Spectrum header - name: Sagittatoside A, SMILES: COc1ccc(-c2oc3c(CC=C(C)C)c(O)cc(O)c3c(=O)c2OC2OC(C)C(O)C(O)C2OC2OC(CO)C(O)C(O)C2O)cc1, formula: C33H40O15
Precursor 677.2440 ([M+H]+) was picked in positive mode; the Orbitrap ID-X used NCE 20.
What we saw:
weak (≤ 5 %): 75.044 [C3H7O2+]	83.049 [C5H7O+]	97.028 [C5H5O2+]	111.044 [C6H7O2+]	255.087 [C12H15O6+] | medium (5–30 %): 57.033 [C3H5O+]	127.039 [C6H7O3+]	145.049 [C6H9O4+]	147.065 [C6H11O4+]	313.071 [C17H13O6+] | strong (> 30 %): 71.049 [C4H7O+]	85.028 [C4H5O2+]	129.054 [C6H9O3+]	369.133 [C21H21O6+]
